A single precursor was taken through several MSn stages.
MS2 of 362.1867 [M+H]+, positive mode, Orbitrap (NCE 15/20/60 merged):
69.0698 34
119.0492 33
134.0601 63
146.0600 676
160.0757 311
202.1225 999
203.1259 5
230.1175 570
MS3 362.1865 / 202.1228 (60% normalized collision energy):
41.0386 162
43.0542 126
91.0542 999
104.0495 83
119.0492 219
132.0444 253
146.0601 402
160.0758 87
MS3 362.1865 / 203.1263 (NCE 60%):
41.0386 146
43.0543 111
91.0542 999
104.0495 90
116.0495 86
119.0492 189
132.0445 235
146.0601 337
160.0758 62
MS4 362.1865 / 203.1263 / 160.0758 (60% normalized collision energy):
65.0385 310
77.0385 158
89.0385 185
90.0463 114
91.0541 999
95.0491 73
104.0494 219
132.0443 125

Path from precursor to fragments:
C22H24N3O2+, minus C9H8N2O gives C13H16NO+
{"formula": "C22H23N3O2", "smiles": "CC(C)CC(C(=O)Nc1ccc2[nH]ccc2c1)N1Cc2ccccc2C1=O"}
